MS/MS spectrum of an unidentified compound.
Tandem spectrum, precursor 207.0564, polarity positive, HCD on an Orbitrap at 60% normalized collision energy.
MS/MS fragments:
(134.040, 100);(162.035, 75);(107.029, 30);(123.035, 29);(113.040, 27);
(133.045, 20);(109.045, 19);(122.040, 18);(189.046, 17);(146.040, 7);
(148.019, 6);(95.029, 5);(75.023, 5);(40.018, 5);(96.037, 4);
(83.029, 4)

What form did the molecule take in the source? [M+H]+. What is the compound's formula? C10H7FN2O2. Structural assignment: O=C(O)c1cn[nH]c1-c1ccc(F)cc1.
